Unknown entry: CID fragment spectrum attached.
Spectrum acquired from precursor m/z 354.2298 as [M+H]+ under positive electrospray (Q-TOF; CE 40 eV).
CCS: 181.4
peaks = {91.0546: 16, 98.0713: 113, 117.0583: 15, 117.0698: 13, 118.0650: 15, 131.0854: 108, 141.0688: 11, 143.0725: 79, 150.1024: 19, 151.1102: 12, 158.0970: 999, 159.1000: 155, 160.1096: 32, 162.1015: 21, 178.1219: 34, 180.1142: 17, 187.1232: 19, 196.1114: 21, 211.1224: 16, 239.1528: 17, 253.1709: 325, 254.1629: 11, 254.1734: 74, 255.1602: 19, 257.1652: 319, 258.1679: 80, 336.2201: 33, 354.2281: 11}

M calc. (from [M+H]+): 354.2298 - 1.0073 = 353.2225 Da
10 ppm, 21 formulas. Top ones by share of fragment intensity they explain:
C17H28FN5O2 -0.5 ppm, 81%
C18H32N3O2P -2.0 ppm, 79%
C20H27N5O +2.7 ppm, 87%
C15H33FN3O3P -5.2 ppm, 60%
C17H31N5OS -6.8 ppm, 58%
Final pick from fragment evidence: C20H27N5O, at +2.7 ppm, RDBE 10.
Identify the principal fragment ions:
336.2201 C20H26N5+, loss of water (H2O)
257.1652 C16H21N2O+, loss of C4H7N3
253.1709 C17H21N2+, loss of C3H7N3O
158.0970 C11H12N+, loss of C9H16N4O
143.0725 C10H9N+, loss of C10H19N4O
131.0854 C10H11+, loss of C10H17N5O
98.0713 C4H8N3+, loss of C16H20N2O
Putative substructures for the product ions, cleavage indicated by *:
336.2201 *C1(Cc2nncn2C)CCCN(Cc2ccccc2C(C)(C)C#N)C1
257.1652 *C1(O)CCCN(Cc2ccccc2C(C)(C)C#N)C1
253.1709 *CC1(*)CCCN(Cc2ccccc2C(C)(C)C#N)C1
158.0970 *Cc1ccccc1C(C)(C)C#N
It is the C20H27N5O compound drawn as Cn1cnnc1CC1(O)CCCN(Cc2ccccc2C(C)(C)C#N)C1.
Exact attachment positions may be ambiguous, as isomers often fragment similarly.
